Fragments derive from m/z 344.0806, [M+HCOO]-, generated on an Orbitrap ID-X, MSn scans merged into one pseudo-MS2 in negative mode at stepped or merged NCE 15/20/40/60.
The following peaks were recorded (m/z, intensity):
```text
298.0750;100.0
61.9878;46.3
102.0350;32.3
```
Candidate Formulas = C16H14ClN3O (-0.5 ppm), C7H15F5N3O2P (+0.6 ppm), C13H17NO5S (-1.2 ppm), C9H13F4N5S (-1.3 ppm); 17 CHNOPSFCl formulas within 5 ppm
Formula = C16H14ClN3O
Fragments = 298.0750 C16H13ClN3O-; 102.0350 C7H4N-
Smiles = CNC(=O)c1cc(Cl)ccc1NCc1ccc(C#N)cc1
